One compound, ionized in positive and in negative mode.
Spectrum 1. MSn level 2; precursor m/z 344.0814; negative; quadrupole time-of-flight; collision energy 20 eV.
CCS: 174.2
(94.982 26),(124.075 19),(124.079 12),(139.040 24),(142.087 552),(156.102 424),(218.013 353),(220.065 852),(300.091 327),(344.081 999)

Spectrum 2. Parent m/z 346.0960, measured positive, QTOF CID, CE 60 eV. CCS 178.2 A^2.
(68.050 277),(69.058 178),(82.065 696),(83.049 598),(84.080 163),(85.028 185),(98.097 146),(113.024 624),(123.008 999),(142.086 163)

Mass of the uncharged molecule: 345.0887 from 344.0814 as [M-H]-; 345.0887 from 346.0960 as [M+H]+.
Give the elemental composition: C14H19NO7S
MS2 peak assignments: from the [M+H]+ precursor, 123.008 C6H3O3+, 85.028 C4H5O2+, 83.049 C5H7O+, 82.065 C5H8N+, 68.050 C4H6N+
Connectivity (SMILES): COC(=O)c1cc(S(=O)(=O)N2CCC(CC(=O)O)CC2)oc1C
Identify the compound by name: 2-(1-{[4-(methoxycarbonyl)-5-methylfuran-2-yl]sulfonyl}piperidin-4-yl)acetic acid
